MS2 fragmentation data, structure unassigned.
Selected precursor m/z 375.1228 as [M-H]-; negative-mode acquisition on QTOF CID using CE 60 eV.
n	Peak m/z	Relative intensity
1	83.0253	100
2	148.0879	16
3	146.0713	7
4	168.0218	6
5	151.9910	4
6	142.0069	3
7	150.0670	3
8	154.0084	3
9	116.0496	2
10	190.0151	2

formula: C18H21ClN4O3
smiles: Cc1nc(C2(NC(=O)CN3CCOc4ccc(Cl)cc43)CCCC2)no1
name: 2-(6-chloro-3,4-dihydro-2H-1,4-benzoxazin-4-yl)-N-[1-(5-methyl-1,2,4-oxadiazol-3-yl)cyclopentyl]acetamide
